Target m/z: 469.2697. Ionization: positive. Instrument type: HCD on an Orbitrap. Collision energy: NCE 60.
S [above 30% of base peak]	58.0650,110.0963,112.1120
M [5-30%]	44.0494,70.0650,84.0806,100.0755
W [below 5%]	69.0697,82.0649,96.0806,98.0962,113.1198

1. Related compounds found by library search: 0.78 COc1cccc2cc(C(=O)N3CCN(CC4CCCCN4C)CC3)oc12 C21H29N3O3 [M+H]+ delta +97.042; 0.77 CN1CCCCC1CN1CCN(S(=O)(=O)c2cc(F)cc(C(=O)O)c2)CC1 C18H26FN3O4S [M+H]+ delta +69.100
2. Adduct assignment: [M+H]+
3. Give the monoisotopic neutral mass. 468.2624
4. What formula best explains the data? C27H36N2O5
5. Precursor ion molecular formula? C27H37N2O5+
6. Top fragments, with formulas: 112.1120 C7H14N+; 110.0963 C7H12N+; 58.0650 C3H8N+
7. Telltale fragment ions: 84.0806 = tetrahydropyridinium (piperidine type)
8. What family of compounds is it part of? Organoheterocyclic compounds > Benzoxazepines
9. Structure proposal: CCC(=O)N1CCOc2c(cc(-c3ccc(OC)c(OC)c3)cc2OCC2CCCN(C)C2)C1
10. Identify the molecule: I-CBP112
